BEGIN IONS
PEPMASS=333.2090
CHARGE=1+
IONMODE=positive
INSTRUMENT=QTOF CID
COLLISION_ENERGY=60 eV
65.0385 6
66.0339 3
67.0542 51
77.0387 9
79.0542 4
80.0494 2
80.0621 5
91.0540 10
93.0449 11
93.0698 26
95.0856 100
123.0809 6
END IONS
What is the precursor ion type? [M+H]+. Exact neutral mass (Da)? 332.2012. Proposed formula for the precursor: C18H26FN4O+. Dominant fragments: 95.0856 C7H11+, 93.0698 C7H9+, 93.0449 C5H5N2+, 91.0540 C7H7+, 67.0542 C5H7+. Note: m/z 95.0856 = C7H11+. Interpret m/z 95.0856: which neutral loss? C11H15FN4O. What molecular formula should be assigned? C18H25FN4O. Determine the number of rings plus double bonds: 8. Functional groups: amide, tertiary amine, pyrrolidine, pyrimidine. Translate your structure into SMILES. O=C(NCC1CC(F)CN1Cc1cncnc1)C1=CCCCCC1.
